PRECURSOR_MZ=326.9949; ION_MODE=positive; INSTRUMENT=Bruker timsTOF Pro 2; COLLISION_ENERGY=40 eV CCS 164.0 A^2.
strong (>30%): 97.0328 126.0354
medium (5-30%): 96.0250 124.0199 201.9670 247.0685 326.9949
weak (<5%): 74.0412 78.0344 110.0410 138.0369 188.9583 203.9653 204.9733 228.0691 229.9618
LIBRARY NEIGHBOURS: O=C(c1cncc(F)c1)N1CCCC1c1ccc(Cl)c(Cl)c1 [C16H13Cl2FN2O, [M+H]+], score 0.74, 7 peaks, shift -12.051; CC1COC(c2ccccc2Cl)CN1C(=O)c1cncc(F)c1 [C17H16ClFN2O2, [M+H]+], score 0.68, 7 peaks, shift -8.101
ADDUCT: [M+H]+
FORMULA: C13H9BrF2N2O
FRAGMENTS: 247.0685 C13H9F2N2O+, 126.0354 C6H5FNO+, 124.0199 C6H3FNO+, 96.0250 C5H3FN+
NEUTRAL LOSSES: BrH (hydrogen bromide) to 247.0685
SMILES: CN(C(=O)c1cncc(F)c1)c1ccc(Br)cc1F
